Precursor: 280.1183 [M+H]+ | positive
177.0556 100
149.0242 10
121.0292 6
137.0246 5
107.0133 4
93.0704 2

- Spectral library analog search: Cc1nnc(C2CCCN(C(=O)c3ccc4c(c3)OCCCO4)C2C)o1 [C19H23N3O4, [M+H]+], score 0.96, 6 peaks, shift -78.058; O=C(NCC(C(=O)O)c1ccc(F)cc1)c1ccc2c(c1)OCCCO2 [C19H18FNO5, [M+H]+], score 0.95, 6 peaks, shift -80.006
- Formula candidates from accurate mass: C14H17NO5 (+1.3 ppm), C7H14F5N5O (-3.0 ppm), C9H18ClF4N3 (-5.4 ppm), C9H17F4NO4 (+5.9 ppm), C15H18FNOS (+6.1 ppm); 16 CHNOPSFCl formulas within 10 ppm
- MolecularFormula: C14H17NO5
- Please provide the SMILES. COC(=O)CCNC(=O)c1ccc2c(c1)OCCCO2
- Which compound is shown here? methyl 3-[(3,4-dihydro-2H-1,5-benzodioxepin-7-yl)formamido]propanoate
- Instrument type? Bruker timsTOF Pro 2
- Energy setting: 20/40/60 eV combined
- CCS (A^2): 164.3
